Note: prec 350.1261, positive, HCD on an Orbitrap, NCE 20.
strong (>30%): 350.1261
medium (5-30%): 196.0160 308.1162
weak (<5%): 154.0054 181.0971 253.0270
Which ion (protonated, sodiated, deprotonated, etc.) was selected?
[M+H]+
Neutral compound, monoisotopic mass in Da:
349.1193
Composition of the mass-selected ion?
C17H21ClN3O3+
Exercise: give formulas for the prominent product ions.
308.1162 C15H19ClN3O2+; 196.0160 C9H7ClNO2+
What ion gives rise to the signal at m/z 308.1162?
C15H19ClN3O2+
Losses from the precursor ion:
C2H2O (ketene) to 308.1162
Which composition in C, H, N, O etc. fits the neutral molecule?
C17H20ClN3O3
Sum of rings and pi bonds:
9
Groups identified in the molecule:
amide; lactam; benzene ring; piperidine; aryl chloride
SMILES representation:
CC(=O)Nc1ccc(C(=O)N2CCC3(CC2)CNC(=O)C3)cc1Cl
